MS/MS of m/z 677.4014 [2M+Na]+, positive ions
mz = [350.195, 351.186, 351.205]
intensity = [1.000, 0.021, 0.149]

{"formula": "C18H25N5O", "fragments": "350.195 C18H25N5NaO+", "instrument": "Bruker timsTOF Pro 2", "collision_energy": "40 eV", "ccs": "283.3"}
